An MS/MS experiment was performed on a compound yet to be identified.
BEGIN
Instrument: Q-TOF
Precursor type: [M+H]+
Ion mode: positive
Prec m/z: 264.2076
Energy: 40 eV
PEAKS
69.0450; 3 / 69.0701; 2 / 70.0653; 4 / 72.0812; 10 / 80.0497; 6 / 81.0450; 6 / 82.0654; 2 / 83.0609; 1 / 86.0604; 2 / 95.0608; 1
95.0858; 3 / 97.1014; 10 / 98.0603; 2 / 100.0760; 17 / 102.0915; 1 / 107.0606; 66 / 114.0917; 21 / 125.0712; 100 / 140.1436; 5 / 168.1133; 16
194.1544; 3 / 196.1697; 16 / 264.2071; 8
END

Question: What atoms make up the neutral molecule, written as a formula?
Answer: C15H25N3O
Question: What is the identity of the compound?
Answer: 4-(cyclohexylmethyl)-2-[(1H-pyrazol-1-yl)methyl]morpholine
Question: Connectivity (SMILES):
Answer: c1cnn(CC2CN(CC3CCCCC3)CCO2)c1
